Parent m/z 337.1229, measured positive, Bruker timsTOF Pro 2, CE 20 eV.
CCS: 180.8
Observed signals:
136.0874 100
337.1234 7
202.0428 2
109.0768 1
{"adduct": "[M+H]+", "neutral_mass": "336.1153", "precursor_ion": "C16H19ClFN4O+", "fragments": "136.0874 C7H10N3+", "formula": "C16H18ClFN4O", "rdbe": "9", "groups": "amide, secondary amine, benzene ring, pyrazole, aryl fluoride, aryl chloride", "smiles": "C1CNC(C(=O)N(C)Cc2ccc(Cl)c(F)c2)c2cnn(C)c21"}
